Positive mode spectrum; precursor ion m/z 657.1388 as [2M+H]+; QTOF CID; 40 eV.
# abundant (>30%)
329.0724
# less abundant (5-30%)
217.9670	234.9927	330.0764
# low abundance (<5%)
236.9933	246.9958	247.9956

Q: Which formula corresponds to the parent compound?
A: C14H17ClN2O3S
Q: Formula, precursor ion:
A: C28H35Cl2N4O6S2+
Q: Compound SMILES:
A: NS(=O)(=O)c1ccc(C(=O)N2CC3CCCCC32)c(Cl)c1
Q: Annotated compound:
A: 4-[(1R,6R)-7-azabicyclo[4.2.0]octane-7-carbonyl]-3-chlorobenzene-1-sulfonamide
